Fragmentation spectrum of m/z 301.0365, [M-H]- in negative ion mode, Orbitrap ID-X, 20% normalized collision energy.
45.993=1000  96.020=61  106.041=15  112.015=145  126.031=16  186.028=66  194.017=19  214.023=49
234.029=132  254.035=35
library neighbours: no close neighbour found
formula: C8H7F5N4O3
precursor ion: C8H6F5N4O3-
name: EF-5
smiles: O=C(Cn1ccnc1[N+](=O)[O-])NCC(F)(F)C(F)(F)F
